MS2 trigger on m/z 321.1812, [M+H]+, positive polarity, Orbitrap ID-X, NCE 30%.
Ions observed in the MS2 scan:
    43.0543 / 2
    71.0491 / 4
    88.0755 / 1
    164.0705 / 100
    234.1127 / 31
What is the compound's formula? C17H24N2O4
Structure, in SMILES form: CC(C)C(=O)NCC(c1ccc2c(c1)OCO2)N1CCOCC1
